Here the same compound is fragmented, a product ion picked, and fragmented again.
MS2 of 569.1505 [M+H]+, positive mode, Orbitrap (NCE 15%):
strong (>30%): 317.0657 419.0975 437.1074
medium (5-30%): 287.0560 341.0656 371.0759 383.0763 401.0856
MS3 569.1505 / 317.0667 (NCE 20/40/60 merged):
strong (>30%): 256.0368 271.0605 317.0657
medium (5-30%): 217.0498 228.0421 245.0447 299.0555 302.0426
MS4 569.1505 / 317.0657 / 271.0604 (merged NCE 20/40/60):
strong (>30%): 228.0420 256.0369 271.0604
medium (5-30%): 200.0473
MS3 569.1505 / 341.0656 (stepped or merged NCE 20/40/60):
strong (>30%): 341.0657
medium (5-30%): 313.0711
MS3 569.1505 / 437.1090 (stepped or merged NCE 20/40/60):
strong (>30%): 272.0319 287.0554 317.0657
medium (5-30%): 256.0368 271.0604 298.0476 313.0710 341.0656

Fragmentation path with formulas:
C25H29O15+, minus C9H16O8 gives C16H13O7+, minus CH2O2 gives C15H11O5+
C25H29O15+, minus C7H16O8 gives C18H13O7+
C25H29O15+, minus C5H8O4 gives C20H21O11+
1. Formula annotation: C25H28O15
2. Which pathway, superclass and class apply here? Shikimates and Phenylpropanoids; Xanthones; Plant xanthones
3. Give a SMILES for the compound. c1(O)cc2oc3cc(O)c(OC)cc3c(=O)c2c(O)c1C1OC(COC2OCC(O)(CO)C2O)C(O)C(O)C1O
4. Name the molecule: Polygalaxanthone III
5. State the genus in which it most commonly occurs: Polygala
